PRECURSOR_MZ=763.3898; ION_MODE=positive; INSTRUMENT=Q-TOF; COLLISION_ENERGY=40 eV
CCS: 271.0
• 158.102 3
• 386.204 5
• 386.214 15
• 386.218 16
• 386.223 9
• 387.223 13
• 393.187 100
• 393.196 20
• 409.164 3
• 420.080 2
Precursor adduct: [2M+Na]+. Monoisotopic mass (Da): 370.2005. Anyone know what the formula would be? C20H26N4O3. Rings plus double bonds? 10. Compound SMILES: C(CCn1nc(C)cc1C)NC(=O)C1CC(=O)N(c2ccccc2OC)C1. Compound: N-[3-(3,5-dimethyl-1H-pyrazol-1-yl)propyl]-1-(2-methoxyphenyl)-5-oxopyrrolidine-3-carboxamide.
